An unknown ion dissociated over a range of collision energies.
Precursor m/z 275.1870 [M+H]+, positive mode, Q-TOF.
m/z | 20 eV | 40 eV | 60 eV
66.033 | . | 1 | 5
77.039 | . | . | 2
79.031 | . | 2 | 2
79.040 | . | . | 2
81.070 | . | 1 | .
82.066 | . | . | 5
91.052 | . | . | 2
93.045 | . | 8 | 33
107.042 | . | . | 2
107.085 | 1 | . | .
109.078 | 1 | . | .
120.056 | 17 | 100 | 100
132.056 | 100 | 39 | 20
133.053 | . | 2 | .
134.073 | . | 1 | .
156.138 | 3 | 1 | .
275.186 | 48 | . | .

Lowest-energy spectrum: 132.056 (C7H6N3+) on top. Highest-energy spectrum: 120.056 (C6H6N3+) on top.
Question: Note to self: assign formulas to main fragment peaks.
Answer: 132.056 C7H6N3+; 120.056 C6H6N3+
Question: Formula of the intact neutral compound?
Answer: C15H22N4O
Question: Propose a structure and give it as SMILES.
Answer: CC(C)C1OCCC1CNCc1cnc2cnccn12
